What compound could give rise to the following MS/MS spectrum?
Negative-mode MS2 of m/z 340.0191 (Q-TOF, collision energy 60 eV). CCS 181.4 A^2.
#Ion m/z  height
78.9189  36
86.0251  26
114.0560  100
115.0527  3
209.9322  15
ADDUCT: [M-H]-
NEUTRAL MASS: 341.0263
PRECURSOR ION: C14H15BrNO4-
FRAGMENTS: 209.9322 C8H3BrO2-, 114.0560 C5H8NO2-, 86.0251 C3H4NO2-, 78.9189 Br-
DIAGNOSTIC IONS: 78.9189 = bromide
FORMULA: C14H16BrNO4
RDBE: 7
GROUPS: carboxylic acid; amide; methoxy; benzene ring; aryl bromide
SMILES: COc1ccc(Br)cc1CC(=O)N(CC(=O)O)C1CC1
